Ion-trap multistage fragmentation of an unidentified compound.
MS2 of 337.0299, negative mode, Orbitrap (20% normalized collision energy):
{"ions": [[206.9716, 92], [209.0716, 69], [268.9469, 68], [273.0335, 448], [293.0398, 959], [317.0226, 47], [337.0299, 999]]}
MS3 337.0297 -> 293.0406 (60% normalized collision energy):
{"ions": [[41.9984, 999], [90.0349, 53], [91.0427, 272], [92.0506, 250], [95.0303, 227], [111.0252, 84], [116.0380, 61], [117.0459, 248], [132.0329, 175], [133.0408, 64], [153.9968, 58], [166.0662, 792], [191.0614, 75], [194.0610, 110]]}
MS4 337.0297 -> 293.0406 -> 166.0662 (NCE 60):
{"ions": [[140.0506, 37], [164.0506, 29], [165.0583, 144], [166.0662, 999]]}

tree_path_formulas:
C14H10FN2O5S- -(CO2)-> C13H10FN2O3S-
1. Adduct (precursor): [M-H]-
2. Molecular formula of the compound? C14H11FN2O5S
3. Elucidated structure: NC(=O)c1ccccc1NS(=O)(=O)c1ccc(C(=O)O)cc1F
